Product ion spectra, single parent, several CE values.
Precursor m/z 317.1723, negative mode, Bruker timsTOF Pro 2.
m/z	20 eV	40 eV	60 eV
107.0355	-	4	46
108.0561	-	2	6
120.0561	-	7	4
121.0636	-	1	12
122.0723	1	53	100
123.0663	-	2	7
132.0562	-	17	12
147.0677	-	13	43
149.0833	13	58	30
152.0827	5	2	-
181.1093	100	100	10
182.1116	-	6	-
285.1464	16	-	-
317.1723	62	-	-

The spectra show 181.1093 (C8H13N4O-) as the strongest signal at low energy, with 122.0723 (C6H8N3-) taking its place at high energy.
ADDUCT: [M-H]-
FRAGMENTS: 285.1464 C14H17N6O-, 181.1093 C8H13N4O-, 149.0833 C7H9N4-, 147.0677 C7H7N4-, 132.0562 C7H6N3-, 122.0723 C6H8N3-, 107.0355 C4H3N4-
FORMULA: C15H22N6O2
SMILES: COC1CC(c2nc(C)n[nH]2)N(C(=O)Cn2nc(C)cc2C)C1
